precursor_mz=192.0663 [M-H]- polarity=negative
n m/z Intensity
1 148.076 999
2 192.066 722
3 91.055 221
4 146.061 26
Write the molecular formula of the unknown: C10H11NO3. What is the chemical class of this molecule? Organic acids and derivatives / Carboxylic acids and derivatives. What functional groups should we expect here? carboxylic acid; amide; benzene ring. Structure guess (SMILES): Cc1ccc(C(=O)NCC(=O)O)cc1. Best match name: 4-Methylhippuric acid. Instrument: Orbitrap ID-X. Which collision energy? NCE 20%.
